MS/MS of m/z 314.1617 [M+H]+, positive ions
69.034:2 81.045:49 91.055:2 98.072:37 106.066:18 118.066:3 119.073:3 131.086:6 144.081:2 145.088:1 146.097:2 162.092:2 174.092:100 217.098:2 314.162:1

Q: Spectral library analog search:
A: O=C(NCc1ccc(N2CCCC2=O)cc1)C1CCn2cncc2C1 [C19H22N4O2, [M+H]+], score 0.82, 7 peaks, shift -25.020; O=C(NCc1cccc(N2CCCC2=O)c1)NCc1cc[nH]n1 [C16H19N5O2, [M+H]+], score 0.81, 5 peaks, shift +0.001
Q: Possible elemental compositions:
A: C16H19N5O2 (+1.8 ppm), C16H27NOS2 (+3.2 ppm), C8H24ClN9S (-6.3 ppm), C13H23N5O2S (-9.0 ppm), C14H18F3N5 (+9.6 ppm); 28 CHNOPSFCl formulas within 10 ppm
Q: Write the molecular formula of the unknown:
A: C16H19N5O2
Q: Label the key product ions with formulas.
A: 174.092 C11H12NO+, 131.086 C10H11+, 119.073 C8H9N+, 106.066 C7H8N+, 98.072 C4H8N3+, 81.045 C4H5N2+
Q: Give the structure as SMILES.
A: N(Cc1ccc(N2CCCC2=O)cc1)C(=O)NCc1cc[nH]n1
Q: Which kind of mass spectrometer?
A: Bruker timsTOF Pro 2
Q: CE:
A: stepped 20/40/60 eV
Q: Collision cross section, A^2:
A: 166.8
